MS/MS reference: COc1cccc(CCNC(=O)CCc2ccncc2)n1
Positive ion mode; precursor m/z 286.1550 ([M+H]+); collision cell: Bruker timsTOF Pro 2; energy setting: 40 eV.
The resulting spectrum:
+++ > 30 %: 136.076 [C8H10NO+], 106.065 [C7H8N+] | ++ 5–30 %: 104.050 [C7H6N+], 124.076 [C7H10NO+], 121.052 [C7H7NO+] | + ≤ 5 %: 78.034 [C5H4N+], 77.039 [C6H5+], 153.102 [C8H13N2O+]
